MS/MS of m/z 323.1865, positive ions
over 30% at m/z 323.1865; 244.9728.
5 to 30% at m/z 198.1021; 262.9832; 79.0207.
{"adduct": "[M+H-H2O]+", "formula": "C19H24N4O2", "smiles": "CC(=O)NC1(C(=O)Nc2cc(C)n(-c3ccccc3)n2)CCCCC1", "name": "1-acetamido-N-(5-methyl-1-phenyl-1H-pyrazol-3-yl)cyclohexane-1-carboxamide", "instrument": "Orbitrap ID-X", "collision_energy": "20% (normalized)"}
